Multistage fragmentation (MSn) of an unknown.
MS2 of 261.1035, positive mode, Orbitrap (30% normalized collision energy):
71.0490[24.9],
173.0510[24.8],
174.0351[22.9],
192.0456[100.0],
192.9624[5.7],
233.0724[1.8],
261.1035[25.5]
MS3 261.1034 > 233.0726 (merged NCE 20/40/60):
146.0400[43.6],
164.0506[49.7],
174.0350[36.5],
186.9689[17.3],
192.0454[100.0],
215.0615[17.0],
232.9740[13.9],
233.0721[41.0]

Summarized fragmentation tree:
C14H14FN2O2+ -(C2H4)-> C12H10FN2O2+
1. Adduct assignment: [M+H]+
2. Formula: C14H13FN2O2
3. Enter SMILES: C1OCCC1NC(=O)c1cc(F)cc2cccnc12
4. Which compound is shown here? 6-fluoro-N-(oxolan-3-yl)quinoline-8-carboxamide
